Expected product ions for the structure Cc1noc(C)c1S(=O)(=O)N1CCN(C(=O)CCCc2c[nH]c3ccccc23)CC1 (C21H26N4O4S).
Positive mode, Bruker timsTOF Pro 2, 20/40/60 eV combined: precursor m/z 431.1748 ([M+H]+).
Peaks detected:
186.092/100 [C12H12NO+]
130.065/20 [C9H8N+]
144.081/13 [C10H10N+]
168.081/11 [C12H10N+]
431.175/9 [C21H27N4O4S+]
246.091/7 [C9H16N3O3S+]
158.097/7 [C11H12N+]
314.117/4 [C13H20N3O4S+]
143.073/3 [C10H9N+]
117.058/3 [C8H7N+]
167.073/2
